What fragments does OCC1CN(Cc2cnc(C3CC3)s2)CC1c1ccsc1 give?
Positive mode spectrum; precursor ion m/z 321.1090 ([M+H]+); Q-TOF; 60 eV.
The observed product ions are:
- m (5-30%): 77.0393	93.0578
- s (30-100%): 94.0655	104.0498	105.0577	111.0268	123.0142	138.0374
Ion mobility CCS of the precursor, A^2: 178.7
